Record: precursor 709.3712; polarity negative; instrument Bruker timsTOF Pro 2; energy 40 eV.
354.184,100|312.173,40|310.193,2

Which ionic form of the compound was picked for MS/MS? [2M-H]-
Empirical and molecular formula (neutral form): C20H25N3O3
Translate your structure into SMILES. CC(=O)N(CC(=O)O)C1CCCN(Cc2cccc3cccnc23)CC1
